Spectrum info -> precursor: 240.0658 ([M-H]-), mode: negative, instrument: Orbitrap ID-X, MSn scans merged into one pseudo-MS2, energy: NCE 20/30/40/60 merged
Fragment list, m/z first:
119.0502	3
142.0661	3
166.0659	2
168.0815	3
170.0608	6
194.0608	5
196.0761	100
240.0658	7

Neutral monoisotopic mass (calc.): 241.0739. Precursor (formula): C14H10NO3-. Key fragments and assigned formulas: 196.0761 C13H10NO-, 194.0608 C13H8NO-, 170.0608 C11H8NO-. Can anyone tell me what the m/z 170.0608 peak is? C11H8NO-. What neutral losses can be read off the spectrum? CO2 (carbon dioxide) to 196.0761; CH2O2 (formic acid (or H2O + CO)) to 194.0608. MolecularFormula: C14H11NO3. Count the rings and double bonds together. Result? 10. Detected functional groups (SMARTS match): carboxylic acid; benzene ring; pyridine. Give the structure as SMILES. O=C(O)c1cncc(-c2ccc3c(c2)CCO3)c1.
